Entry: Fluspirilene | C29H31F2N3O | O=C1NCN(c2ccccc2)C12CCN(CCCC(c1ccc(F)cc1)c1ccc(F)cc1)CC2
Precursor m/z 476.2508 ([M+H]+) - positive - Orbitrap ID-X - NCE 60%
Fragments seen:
Large, over 30%: 98.060. Medium, 5 to 30%: 55.054 106.065 109.044. Small, up to 5%: 44.013 44.049 70.065 110.060 147.060 149.076.
